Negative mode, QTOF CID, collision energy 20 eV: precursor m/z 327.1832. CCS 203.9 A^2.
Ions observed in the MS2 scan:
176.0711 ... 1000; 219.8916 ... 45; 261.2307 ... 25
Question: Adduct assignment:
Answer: [M-H]-
Question: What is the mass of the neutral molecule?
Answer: 328.1899
Question: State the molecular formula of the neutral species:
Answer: C18H24N4O2
Question: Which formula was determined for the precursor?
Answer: C18H23N4O2-
Question: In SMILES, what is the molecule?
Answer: CC(C)(C)c1ccc(NC(=O)NC(CO)Cc2ccccc2)nn1
